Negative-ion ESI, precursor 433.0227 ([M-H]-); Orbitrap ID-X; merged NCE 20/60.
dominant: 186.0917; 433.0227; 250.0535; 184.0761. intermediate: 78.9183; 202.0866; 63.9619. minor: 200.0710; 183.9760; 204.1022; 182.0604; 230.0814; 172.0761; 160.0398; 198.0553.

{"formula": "C19H19BrN2O3S", "smiles": "Cc1cc(Br)ccc1NS(=O)(=O)c1cc2c3c(c1)CCC(=O)N3CCC2"}
